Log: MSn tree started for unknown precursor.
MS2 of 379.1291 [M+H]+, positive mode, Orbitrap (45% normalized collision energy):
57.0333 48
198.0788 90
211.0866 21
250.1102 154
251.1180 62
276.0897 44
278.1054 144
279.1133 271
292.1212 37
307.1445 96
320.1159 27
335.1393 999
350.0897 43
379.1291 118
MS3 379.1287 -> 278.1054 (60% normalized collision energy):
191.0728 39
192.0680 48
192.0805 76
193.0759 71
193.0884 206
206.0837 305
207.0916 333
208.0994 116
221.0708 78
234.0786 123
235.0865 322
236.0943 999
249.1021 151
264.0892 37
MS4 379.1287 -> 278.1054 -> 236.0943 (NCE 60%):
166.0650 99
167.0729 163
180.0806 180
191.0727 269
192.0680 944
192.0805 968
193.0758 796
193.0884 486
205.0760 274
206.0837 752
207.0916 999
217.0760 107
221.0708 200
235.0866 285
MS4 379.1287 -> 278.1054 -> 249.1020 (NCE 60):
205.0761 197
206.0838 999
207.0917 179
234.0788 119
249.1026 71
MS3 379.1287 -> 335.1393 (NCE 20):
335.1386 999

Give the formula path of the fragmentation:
C21H19N2O5+ -(C4H5O3)-> C17H14N2O2+ -(C2H2O)-> C15H12N2O+
C21H19N2O5+ -(C4H5O3)-> C17H14N2O2+ -(CHO)-> C16H13N2O+
C21H19N2O5+ -(CO2)-> C20H19N2O3+
FORMULA: C21H18N2O5
CLASS: Alkaloids and derivatives / Camptothecins
NP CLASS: Alkaloids > Tryptophan alkaloids
SMILES: CCC1(O)C(=O)OCc2c1cc1n(c2=O)Cc2cc3cc(OC)ccc3nc2-1
NAME: 10-Methoxycamptothecin
